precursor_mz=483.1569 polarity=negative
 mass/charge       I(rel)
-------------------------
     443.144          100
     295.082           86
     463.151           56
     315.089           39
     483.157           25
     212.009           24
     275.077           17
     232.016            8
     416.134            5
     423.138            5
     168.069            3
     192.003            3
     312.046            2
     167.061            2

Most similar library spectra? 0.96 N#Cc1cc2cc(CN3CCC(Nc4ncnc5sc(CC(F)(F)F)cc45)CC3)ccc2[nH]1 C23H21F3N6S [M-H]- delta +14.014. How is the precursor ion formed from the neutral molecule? [M-H]-. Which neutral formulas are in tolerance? C24H23F3N6S (-3.1 ppm), C17H32N4O8S2 (-4.1 ppm), C19H29ClF3N4O3P (+4.9 ppm); 180 CHNOPSFCl formulas within 5 ppm. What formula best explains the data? C24H23F3N6S. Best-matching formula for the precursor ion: C24H22F3N6S-. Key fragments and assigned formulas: 463.151 C24H21F2N6S-, 443.144 C24H20FN6S-, 315.089 C13H14F3N4S-, 295.082 C13H13F2N4S-, 212.009 C8H4F2N3S-. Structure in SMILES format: Cc1c(CN2CCC(Nc3ncnc4sc(CC(F)(F)F)cc34)CC2)ccc2[nH]c(C#N)cc12. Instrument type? Orbitrap ID-X, MSn scans merged into one pseudo-MS2. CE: stepped or merged NCE 15/20/40/60.
